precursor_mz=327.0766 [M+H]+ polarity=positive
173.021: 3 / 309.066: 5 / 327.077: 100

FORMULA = C15H13F3N2OS
NEUTRAL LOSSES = H2O (water) to 309.066
GROUPS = amide; benzene ring; thiazole; trifluoromethyl
SMILES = O=C(Nc1nc2c(s1)CCCC2)c1cccc(C(F)(F)F)c1
INSTRUMENT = Orbitrap ID-X
COLLISION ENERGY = 20% (normalized)
